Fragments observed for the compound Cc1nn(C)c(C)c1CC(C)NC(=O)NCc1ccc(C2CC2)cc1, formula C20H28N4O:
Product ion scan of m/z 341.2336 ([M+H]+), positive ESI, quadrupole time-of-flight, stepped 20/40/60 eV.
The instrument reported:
[82.066, 2%] [91.055, 11%] [94.066, 4%] [95.072, 4%] [109.077, 6%] [111.092, 3%] [115.055, 3%] [116.062, 6%] [123.092, 14%] [129.070, 2%] [131.086, 49%] [136.100, 3%] [151.123, 100%] [168.150, 8%] [194.129, 21%] [341.234, 31%]
Collision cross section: 175.8
